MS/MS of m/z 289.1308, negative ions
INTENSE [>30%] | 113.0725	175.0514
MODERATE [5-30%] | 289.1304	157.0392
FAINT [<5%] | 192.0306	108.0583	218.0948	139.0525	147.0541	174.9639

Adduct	[M-H]-
Formula	C14H18N4O3
Fragments	218.0948 C11H12N3O2-, 175.0514 C9H7N2O2-, 157.0392 C9H5N2O-, 113.0725 C5H9N2O-, 108.0583 C5H6N3-
Smiles	C(NC(=O)N1CCNC(=O)CC1)c1cccc(C(N)=O)c1
Instrument	Bruker timsTOF Pro 2
Collision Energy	stepped 20/40 eV
Ccs	166.4
